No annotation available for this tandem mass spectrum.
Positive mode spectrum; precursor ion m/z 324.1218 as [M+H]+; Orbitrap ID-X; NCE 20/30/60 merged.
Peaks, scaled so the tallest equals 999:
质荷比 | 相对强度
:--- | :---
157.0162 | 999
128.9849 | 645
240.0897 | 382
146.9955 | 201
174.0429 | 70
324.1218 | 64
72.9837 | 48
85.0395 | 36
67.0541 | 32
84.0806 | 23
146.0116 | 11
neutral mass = 323.1149
precursor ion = C14H19ClN5O2+
fragments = 240.0897 C11H15ClN3O+, 157.0162 C6H6ClN2O+, 128.9849 C4H2ClN2O+
formula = C14H18ClN5O2
rdbe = 8
groups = amide; pyrazole; aryl chloride
smiles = CCn1ncc(Cl)c1C(=O)NC1CCCC1Oc1cn[nH]c1
